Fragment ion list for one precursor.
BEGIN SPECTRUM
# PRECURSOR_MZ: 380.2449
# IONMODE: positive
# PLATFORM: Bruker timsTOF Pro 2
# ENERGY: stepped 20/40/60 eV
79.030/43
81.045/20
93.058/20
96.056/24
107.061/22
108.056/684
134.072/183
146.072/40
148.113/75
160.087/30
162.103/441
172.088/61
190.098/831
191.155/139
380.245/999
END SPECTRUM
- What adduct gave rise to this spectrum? [M+H]+
- What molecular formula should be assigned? C22H29N5O
- Structure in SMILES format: Cc1ccc(C)c(N2CCN(C(=O)C3CCN(c4cnccn4)CC3)CC2)c1
